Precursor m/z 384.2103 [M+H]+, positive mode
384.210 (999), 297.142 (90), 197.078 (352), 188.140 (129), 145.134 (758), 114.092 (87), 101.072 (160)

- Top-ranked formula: C19H27F2N3O3
- Precursor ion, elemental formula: C19H28F2N3O3+
- Fragment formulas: 197.078 C11H11F2O+; 145.134 C7H17N2O+; 101.072 C4H9N2O+
- Present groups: tertiary amine; urea; benzene ring; morpholine
- Enter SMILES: CN(CCN1CCOCC1)C(=O)NC1CCCc2cc(OC(F)F)ccc21
- Which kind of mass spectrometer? Bruker timsTOF Pro 2
- CE: 20 eV
- CCS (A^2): 191.1
